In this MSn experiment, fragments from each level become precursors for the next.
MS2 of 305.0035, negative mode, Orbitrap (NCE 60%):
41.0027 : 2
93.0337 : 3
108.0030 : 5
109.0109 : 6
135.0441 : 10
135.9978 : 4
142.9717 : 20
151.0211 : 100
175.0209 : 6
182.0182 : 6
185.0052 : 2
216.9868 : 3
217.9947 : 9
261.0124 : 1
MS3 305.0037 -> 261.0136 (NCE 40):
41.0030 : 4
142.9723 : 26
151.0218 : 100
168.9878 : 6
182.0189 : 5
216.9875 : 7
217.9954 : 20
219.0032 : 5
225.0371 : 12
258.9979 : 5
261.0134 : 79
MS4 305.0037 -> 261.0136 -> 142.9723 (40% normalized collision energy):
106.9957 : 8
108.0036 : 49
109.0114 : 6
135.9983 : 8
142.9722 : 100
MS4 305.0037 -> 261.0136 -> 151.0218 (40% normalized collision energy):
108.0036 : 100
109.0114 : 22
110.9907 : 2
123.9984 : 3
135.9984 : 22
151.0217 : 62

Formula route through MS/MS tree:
C15H10ClO3S- -(CO2)-> C14H10ClOS- -(C8H6O)-> C6H4ClS-
C15H10ClO3S- -(CO2)-> C14H10ClOS- -(C6H3Cl)-> C8H7OS-
Identify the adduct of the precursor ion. [M-H]-
MolecularFormula: C15H11ClO3S
Annotation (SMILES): CC(=O)c1ccc(Sc2ccc(Cl)cc2C(=O)O)cc1
